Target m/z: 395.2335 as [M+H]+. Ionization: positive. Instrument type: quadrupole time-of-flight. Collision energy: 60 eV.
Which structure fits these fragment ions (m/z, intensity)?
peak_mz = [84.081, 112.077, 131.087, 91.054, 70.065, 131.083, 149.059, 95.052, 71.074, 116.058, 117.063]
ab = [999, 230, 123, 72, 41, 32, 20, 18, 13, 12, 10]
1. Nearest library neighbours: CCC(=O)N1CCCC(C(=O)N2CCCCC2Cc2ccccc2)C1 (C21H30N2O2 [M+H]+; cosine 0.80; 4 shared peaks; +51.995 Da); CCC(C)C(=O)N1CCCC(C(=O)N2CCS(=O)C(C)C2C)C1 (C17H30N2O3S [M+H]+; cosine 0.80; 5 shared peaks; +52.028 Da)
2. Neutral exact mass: 394.2256
3. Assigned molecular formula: C24H30N2O3
4. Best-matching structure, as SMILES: COc1cc(CNC2CCCc3ccccc32)ccc1OCC(=O)N1CCCC1
5. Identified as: 2-(2-methoxy-4-{[(1,2,3,4-tetrahydronaphthalen-1-yl)amino]methyl}phenoxy)-1-(pyrrolidin-1-yl)ethan-1-one
